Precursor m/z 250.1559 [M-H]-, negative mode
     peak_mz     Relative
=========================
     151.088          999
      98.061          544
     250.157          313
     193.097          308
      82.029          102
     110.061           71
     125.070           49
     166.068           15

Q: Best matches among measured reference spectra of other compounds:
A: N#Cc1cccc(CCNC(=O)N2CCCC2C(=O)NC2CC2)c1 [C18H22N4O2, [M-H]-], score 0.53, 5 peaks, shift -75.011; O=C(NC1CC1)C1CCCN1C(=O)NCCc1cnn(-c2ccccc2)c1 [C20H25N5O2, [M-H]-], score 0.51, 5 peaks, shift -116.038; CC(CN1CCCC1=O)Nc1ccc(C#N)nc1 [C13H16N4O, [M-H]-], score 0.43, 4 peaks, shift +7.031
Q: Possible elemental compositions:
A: C13H21N3O2 (-0.8 ppm), C8H22ClN7 (+2.6 ppm), C10H22FN3O3 (-5.3 ppm), C11H26NO3P (-7.4 ppm); 7 CHNOPSFCl formulas within 10 ppm
Q: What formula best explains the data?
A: C13H21N3O2
Q: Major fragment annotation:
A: 193.097 C10H13N2O2-, 151.088 C8H11N2O-, 110.061 C6H8NO-, 98.061 C5H8NO-, 82.029 C4H4NO-
Q: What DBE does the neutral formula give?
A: 5
Q: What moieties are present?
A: amide; tertiary amine
Q: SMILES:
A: O=C(CN(CC(=O)NC1CC1)C1CC1)NC1CC1
Q: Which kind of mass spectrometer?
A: Bruker timsTOF Pro 2
Q: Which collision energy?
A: 20 eV
Q: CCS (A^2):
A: 162.4
